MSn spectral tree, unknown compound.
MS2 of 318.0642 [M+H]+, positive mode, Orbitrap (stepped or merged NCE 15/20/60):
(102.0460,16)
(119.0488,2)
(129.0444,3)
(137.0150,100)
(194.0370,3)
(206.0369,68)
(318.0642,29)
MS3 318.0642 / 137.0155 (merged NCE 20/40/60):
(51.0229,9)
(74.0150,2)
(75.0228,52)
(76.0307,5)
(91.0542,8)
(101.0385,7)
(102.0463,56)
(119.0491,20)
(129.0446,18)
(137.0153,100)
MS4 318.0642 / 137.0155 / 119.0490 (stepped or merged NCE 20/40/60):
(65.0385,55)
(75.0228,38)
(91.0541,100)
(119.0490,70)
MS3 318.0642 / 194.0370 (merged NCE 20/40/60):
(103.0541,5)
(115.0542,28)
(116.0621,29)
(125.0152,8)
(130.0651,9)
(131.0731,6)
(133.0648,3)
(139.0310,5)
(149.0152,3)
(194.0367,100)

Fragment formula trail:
C15H13ClN3O3+, minus C5H4N2O2 gives C10H9ClNO+
What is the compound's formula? C15H12ClN3O3
Structure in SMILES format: Cc1nc(CNC(=O)c2cnco2)oc1-c1ccc(Cl)cc1
